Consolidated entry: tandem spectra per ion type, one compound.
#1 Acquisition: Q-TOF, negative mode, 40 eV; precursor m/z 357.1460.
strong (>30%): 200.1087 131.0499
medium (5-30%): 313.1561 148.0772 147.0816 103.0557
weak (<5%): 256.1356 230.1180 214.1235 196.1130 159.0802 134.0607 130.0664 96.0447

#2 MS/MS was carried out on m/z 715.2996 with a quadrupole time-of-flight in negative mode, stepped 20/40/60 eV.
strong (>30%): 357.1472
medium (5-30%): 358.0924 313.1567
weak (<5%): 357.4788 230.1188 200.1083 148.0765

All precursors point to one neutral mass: 358.1533 from 357.1460 as [M-H]-, 358.1534 from 715.2996 as [2M-H]-.
{"formula": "C19H22N2O5", "fragments": "from the [2M-H]- precursor, 357.1472 C19H21N2O5-; 313.1567 C18H21N2O3-; 200.1083 C13H14NO-", "smiles": "Cc1cc(C2(NC(=O)CCc3ccccc3C(=O)O)CCOCC2)on1"}
